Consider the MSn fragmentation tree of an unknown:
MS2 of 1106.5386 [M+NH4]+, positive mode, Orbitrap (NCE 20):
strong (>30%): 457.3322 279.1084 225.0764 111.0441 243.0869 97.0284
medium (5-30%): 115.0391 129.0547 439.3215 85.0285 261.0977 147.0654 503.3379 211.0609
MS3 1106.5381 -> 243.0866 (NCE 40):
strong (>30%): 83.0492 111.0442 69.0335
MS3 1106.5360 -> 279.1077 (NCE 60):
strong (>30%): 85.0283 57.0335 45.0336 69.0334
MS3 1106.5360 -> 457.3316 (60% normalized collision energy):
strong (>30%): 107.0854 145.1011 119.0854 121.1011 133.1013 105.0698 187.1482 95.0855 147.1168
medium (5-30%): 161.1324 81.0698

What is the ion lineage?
C52H84NO24+ -(C41H69NO18)-> C11H15O6+
C52H84NO24+ -(C41H65NO16)-> C11H19O8+
Q: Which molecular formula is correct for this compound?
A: C52H80O24
Q: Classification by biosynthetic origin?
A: Terpenoids; Triterpenoids; Oleanane triterpenoids
Q: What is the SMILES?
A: C12(C(=O)OC3OCC(O)C(O)C3OC3OC(C)C(OC4OCC(O)C(O)C4O)C(O)C3O)CCC(C)(C)CC1C1=CCC3C4(C)CC(O)C(OC5OC(C(=O)O)C(O)C(O)C5O)C(C)(C(=O)O)C4CCC3(C)C1(C)CC2
Q: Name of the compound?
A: 3-GluA-28-Xyl(1-4)Rha(1-2)Ara Medicagenic acid (NMR)
